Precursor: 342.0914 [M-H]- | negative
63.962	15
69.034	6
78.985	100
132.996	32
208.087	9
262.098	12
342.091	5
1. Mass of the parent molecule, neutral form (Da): 343.0991
2. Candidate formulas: C20H13F4N (+0.8 ppm), C17H17N3O3S (-1.1 ppm), C10H17N9OS2 (-3.1 ppm), C19H18ClNO3 (+3.4 ppm); 39 CHNOPSFCl formulas within 5 ppm
3. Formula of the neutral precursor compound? C17H17N3O3S
4. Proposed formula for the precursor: C17H16N3O3S-
5. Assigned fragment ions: 262.098 C16H12N3O-, 208.087 C13H10N3-, 132.996 C4H5O3S-, 78.985 CH3O2S-, 63.962 O2S-
6. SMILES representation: CS(=O)(=O)CCC(=O)Nc1ccc(-n2cnc3ccccc32)cc1
7. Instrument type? Orbitrap ID-X
8. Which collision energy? NCE 30
